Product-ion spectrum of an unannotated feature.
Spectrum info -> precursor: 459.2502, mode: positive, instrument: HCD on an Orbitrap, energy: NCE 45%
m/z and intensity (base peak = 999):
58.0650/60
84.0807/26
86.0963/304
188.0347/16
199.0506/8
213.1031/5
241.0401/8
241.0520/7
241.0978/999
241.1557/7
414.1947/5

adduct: [M+H]+
formula: C26H30N6O2
smiles: c12ccc(C(=O)Nc3nc4ccccc4n3CCCN(C)C)cc1n1c(c2)C(=O)NCCC1C
